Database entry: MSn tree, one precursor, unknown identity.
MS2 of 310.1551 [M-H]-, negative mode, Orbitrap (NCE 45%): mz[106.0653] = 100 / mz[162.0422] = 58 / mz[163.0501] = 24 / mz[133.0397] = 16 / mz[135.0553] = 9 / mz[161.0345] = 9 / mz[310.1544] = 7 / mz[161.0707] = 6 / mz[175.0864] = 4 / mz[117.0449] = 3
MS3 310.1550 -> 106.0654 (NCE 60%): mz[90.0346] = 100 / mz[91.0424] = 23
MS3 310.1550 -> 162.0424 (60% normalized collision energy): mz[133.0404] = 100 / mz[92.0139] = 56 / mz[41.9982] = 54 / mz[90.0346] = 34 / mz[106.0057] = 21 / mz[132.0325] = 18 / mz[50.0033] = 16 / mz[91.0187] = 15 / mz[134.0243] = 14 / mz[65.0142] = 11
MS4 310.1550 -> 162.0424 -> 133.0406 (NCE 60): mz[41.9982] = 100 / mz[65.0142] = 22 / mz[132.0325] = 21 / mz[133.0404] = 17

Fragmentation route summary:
C18H20N3O2- -(C11H12N2O2)-> C7H8N-
C18H20N3O2- -(C10H14N)-> C8H6N2O2- -(CHO)-> C7H5N2O-
- What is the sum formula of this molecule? C18H21N3O2
- What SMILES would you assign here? CN(CCCNc1cccc2c1NC(=O)CO2)c1ccccc1
